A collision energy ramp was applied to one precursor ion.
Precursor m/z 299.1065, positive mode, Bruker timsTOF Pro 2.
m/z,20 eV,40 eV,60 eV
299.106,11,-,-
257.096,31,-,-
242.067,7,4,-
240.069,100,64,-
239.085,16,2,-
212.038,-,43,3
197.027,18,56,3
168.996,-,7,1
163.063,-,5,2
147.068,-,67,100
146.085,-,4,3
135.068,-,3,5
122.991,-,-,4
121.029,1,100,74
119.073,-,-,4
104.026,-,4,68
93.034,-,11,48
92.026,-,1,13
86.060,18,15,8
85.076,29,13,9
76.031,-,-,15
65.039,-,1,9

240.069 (C11H14NO3S+) rules the low-energy spectrum, and 147.068 (C9H9NO+) rules the high-energy one.
{"adduct": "[M+H]+", "formula": "C13H18N2O4S", "smiles": "CCS(=O)(=O)c1ccc(C(=O)NCCNC(C)=O)cc1", "name": "N-(2-{[4-(ethanesulfonyl)phenyl]formamido}ethyl)acetamide"}
